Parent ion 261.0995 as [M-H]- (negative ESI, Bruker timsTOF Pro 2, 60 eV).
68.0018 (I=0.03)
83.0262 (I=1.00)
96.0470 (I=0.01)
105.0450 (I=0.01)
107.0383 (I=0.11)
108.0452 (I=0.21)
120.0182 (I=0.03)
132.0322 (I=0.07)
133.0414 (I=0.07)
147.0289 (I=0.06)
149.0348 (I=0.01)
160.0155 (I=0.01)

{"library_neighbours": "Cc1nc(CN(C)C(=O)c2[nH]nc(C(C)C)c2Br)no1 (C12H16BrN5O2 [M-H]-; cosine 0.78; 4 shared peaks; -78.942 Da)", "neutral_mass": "262.1066", "candidate_formulas": "C12H14N4O3 (+0.7 ppm), C9H15FN4O4 (-3.7 ppm), C11H18O7 (+5.8 ppm), C11H19ClN2O3 (-6.3 ppm), C10H11FN8 (-8.8 ppm); 16 CHNOPSFCl formulas within 10 ppm", "formula": "C12H14N4O3", "fragments": "133.0414 C7H5N2O-, 108.0452 C6H6NO-, 83.0262 C3H3N2O-", "smiles": "Cc1nc(CN(C)C(=O)c2cncc(C)c2O)no1"}
